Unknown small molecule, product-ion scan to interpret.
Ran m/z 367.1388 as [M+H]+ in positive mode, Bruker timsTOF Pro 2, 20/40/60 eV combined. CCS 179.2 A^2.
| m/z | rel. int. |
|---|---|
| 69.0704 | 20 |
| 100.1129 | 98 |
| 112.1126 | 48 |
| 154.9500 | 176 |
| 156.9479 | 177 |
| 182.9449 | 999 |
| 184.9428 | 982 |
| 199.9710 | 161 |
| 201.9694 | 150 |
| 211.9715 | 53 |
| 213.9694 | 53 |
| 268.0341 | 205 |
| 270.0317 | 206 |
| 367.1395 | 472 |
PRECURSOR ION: C18H28BrN2O+
FRAGMENTS: 268.0341 C12H15BrNO+, 211.9715 C8H7BrNO+, 199.9710 C7H7BrNO+, 182.9449 C7H4BrO+, 154.9500 C6H4Br+, 112.1126 C7H14N+, 100.1129 C6H14N+
FORMULA: C18H27BrN2O
RDBE: 6
SMILES: CC1CCN(C(CNC(=O)c2ccccc2Br)C(C)C)CC1
